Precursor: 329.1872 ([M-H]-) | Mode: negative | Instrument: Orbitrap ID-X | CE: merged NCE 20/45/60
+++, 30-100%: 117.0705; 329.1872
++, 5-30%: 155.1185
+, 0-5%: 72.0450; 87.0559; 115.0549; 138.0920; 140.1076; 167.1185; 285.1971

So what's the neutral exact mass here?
330.1943
State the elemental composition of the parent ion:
C19H25N2O3-
Label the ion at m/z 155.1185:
C8H15N2O-
Identify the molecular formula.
C19H26N2O3
Functional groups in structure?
carboxylic acid, amide, tertiary amine, benzene ring, pyrrolidine
Compound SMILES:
CC(C(=O)NC1CCCC1)N1CC(C(=O)O)C(c2ccccc2)C1
Exam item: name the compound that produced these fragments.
rac-(3R,4S)-1-[1-(cyclopentylcarbamoyl)ethyl]-4-phenylpyrrolidine-3-carboxylic acid
